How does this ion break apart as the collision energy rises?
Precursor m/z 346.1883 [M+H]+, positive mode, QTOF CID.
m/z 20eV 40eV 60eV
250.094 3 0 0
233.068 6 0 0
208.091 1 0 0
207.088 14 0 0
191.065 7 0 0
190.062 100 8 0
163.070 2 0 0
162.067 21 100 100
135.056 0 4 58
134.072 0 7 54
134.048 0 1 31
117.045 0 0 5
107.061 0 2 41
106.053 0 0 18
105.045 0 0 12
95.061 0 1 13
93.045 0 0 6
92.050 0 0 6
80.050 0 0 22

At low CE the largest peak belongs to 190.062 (C9H8N3O2+); by high CE, 162.067 (C8H8N3O+) is largest.
- Fragmentation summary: 207.088 C9H11N4O2+, 190.062 C9H8N3O2+, 162.067 C8H8N3O+, 135.056 C7H7N2O+, 134.072 C7H8N3+, 107.061 C6H7N2+, 106.053 C6H6N2+, 105.045 C6H5N2+
- Assigned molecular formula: C17H23N5O3
- Any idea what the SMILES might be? Cc1nn(CC(=O)NC(=O)NC2CCCCC2C)c(=O)c(C#N)c1C
- Compound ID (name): 1-[2-(5-cyano-3,4-dimethyl-6-oxo-1,6-dihydropyridazin-1-yl)acetyl]-3-(2-methylcyclohexyl)urea
